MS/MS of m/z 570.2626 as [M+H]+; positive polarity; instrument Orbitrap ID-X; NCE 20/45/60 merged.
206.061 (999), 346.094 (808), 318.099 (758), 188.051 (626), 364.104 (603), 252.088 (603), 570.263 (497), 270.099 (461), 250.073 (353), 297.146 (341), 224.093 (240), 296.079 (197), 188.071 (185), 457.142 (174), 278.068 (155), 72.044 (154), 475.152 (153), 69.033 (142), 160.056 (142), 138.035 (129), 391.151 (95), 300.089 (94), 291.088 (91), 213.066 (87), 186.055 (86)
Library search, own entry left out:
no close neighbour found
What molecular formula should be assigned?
C31H32FN7O3
Interpreted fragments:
318.099 C17H12N5O2+, 297.146 C15H17N6O+, 224.093 C12H10N5+, 206.061 C11H9FNO2+, 188.051 C11H7FNO+
Canonical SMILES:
c1(NC(=O)C2(C(=O)Nc3ccc(Nc4ncc5cc(C(=O)N(C)C)n(C6CCCC6)c5n4)cc3)CC2)ccc(F)cc1
Name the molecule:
CDK9-IN-8
